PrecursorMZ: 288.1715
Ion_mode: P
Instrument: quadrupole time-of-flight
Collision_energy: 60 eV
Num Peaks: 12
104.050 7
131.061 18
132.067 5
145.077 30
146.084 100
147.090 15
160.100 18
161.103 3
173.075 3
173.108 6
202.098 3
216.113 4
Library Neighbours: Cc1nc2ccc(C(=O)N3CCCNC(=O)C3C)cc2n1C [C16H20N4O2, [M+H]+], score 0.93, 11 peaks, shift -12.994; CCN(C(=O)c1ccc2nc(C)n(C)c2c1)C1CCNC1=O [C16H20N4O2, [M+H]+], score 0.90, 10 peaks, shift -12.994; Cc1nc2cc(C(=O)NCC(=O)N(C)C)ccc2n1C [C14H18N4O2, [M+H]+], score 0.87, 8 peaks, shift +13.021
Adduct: [M+H]+
Formula: C16H21N3O2
Fragments: 146.084 C9H10N2+; 145.077 C9H9N2+; 131.061 C8H7N2+
Smiles: Cc1nc2ccc(C(=O)N3CCOCCC3C)cc2n1C
